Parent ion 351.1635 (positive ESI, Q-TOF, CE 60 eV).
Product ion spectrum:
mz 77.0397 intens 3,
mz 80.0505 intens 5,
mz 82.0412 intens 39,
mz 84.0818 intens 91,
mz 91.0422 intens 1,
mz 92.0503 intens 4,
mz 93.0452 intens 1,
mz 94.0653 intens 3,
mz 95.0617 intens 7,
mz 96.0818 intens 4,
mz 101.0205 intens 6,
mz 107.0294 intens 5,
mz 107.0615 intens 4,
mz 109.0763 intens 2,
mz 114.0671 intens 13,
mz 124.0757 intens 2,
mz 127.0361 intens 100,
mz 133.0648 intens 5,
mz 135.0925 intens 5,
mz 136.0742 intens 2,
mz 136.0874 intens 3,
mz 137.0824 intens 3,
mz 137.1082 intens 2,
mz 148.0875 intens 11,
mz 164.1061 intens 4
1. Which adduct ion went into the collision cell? [M+H]+
2. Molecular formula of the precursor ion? C17H21F2N4O2+
3. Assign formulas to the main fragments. 137.0824 C6H9N4+, 127.0361 C7H5F2+, 114.0671 C4H8N3O+, 107.0294 C7H4F+, 96.0818 C6H10N+, 84.0818 C5H10N+
4. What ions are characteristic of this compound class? 84.0818 = tetrahydropyridinium (piperidine type)
5. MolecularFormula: C17H20F2N4O2
6. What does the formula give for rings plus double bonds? 9
7. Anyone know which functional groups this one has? amide, methoxy, benzene ring, piperidine, aryl fluoride
8. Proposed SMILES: COCc1n[nH]c(C2CCCCN2C(=O)Cc2cc(F)ccc2F)n1
